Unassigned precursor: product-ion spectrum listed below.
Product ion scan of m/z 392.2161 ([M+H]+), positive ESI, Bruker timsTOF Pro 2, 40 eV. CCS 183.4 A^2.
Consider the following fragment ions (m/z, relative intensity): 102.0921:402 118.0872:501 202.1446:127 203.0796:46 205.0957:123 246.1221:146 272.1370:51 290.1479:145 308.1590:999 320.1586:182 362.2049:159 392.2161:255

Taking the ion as [M+H]+, the neutral mass is 392.2161 - 1.0073 = 391.2088 Da.
Accurate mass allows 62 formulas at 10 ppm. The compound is C18H28F3N3O3 (+1.4 ppm, 5 rings plus double bonds).
Taking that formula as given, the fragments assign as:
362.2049 C17H27F3N3O2+, loss of formaldehyde (CH2O)
320.1586 C14H21F3N3O2+, loss of C4H8O
308.1590 C13H21F3N3O2+, loss of C5H8O
290.1479 C13H19F3N3O+, loss of C5H10O2
246.1221 C11H15F3N3+, loss of C7H14O3
205.0957 C9H12F3N2+, loss of C9H17NO3
202.1446 C10H20NO3+, loss of C8H9F3N2
118.0872 C5H12NO2+, loss of C13H17F3N2O
102.0921 C5H12NO+, loss of C13H17F3N2O2
Which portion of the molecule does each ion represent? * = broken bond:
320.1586 *C(*)OCC(O)CN(C)CC1CCc2nc(C(F)(F)F)cn2C1
308.1590 *OCC(O)CN(C)CC1CCc2nc(C(F)(F)F)cn2C1
290.1479 *CC(O)CN(C)CC1CCc2nc(C(F)(F)F)cn2C1
246.1221 *CN(C)CC1CCc2nc(C(F)(F)F)cn2C1
The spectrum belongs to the C18H28F3N3O3 compound CN(CC(O)COC1CCOCC1)CC1CCc2nc(C(F)(F)F)cn2C1.
